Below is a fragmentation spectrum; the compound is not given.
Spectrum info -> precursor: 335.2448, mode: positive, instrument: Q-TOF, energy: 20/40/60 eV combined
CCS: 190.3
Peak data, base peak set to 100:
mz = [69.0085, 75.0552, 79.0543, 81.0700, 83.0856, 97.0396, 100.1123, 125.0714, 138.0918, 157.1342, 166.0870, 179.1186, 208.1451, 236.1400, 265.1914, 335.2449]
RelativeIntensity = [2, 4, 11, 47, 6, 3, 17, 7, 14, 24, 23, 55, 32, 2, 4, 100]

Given [M+H]+, one obtains M = 335.2448 - 1.0073 = 334.2375 Da.
With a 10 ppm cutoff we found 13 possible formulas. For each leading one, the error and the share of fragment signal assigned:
C18H30N4O2 +1.9 ppm, 100%
C13H31ClN8 +4.5 ppm, 74%
C11H27FN10O +6.6 ppm, 56%
C14H26N10 +10.0 ppm, 45%
C13H31ClN8 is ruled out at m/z 157.1342, a fragment that C18H30N4O2 explains as C8H17N2O+.
The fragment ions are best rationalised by C18H30N4O2 (delta +1.9 ppm, RDBE 6).
So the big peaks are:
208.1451 C11H18N3O+, loss of C7H13NO
179.1186 C10H15N2O+, loss of C8H16N2O
157.1342 C8H17N2O+, loss of C10H14N2O
138.0918 C8H12NO+, loss of C10H19N3O
100.1123 C6H14N+, loss of C12H17N3O2
81.0700 C6H9+, loss of C12H22N4O2
79.0543 C6H7+, loss of C12H24N4O2
What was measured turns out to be CCc1noc(C2CCC(NCC(=O)NC3CCCCC3)CC2)n1, i.e. C18H30N4O2.
